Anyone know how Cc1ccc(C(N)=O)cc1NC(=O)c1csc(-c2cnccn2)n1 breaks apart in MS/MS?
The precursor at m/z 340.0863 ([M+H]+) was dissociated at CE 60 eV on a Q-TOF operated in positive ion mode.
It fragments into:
mz = { 77.039,79.029,89.039,104.051,106.065,118.066,123.002,135.002,135.027,147.026,162.012,190.010 };
I = { 12,36,11,11,14,10,59,41,10,9,100,70 };
ann = ["C6H5+","C4H3N2+","C7H5+","C7H6N+","C7H8N+","C8H8N+","","","","","C7H4N3S+",""]
